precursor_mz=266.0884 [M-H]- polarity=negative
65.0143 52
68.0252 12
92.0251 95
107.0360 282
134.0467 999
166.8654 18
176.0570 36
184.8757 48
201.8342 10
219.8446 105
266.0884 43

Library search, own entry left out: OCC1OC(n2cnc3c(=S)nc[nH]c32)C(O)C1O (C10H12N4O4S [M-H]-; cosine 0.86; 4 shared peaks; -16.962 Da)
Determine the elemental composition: C10H13N5O4
Write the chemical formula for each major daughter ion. 176.0570 C7H6N5O-; 134.0467 C5H4N5-
Peaks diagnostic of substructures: 134.0467 = deprotonated adenine
Classification: Nucleosides, nucleotides, and analogues > Purine nucleosides
NPClassifier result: Carbohydrates / Nucleosides / Purine nucleos(t)ides
functional_groups: alcohol; imidazole; pyrimidine
Assigned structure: Nc1ncnc2c1ncn2C1OC(CO)C(O)C1O
Where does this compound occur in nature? Crocus sativus, Ophiocordyceps sinensis, Panax ginseng, Isatis tinctoria, among others
Instrument: Orbitrap ID-X, MSn scans merged into one pseudo-MS2
Collision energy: merged NCE 20/30/40/60
